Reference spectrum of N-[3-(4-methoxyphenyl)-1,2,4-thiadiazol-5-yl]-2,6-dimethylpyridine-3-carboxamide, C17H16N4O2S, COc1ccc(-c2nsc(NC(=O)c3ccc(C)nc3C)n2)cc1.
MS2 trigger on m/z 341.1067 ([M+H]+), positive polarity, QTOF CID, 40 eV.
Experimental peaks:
77.0388  3; 79.0545  5; 106.0657  46; 133.0765  18; 134.0610  100; 147.0798  8; 149.0720  2; 158.0484  3; 159.0561  5; 166.0323  9; 175.0743  25; 176.0820  34; 181.0437  7; 208.0543  58; 210.0500  3
CCS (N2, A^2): 186.9
